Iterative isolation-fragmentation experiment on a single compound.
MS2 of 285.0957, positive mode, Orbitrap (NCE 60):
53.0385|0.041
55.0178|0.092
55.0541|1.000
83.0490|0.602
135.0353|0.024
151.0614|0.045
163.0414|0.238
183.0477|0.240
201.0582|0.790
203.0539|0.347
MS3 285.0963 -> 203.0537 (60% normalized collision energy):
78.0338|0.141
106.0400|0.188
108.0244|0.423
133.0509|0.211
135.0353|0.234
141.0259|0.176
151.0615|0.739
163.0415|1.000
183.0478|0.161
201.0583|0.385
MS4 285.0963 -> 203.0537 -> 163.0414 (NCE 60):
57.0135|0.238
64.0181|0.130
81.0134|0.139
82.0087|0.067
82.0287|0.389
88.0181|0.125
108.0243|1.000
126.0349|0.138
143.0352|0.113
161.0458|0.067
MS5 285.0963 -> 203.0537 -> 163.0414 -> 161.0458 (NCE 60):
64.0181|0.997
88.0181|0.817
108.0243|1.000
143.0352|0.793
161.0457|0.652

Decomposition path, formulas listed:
C12H12F3N4O+ -(C5H6O)-> C7H6F3N4+ -(F2H2)-> C7H4FN4+
How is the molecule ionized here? [M+H]+
Empirical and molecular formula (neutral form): C12H11F3N4O
Predicted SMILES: CC1CC1C(=O)Nc1n[nH]c2nc(C(F)(F)F)ccc12
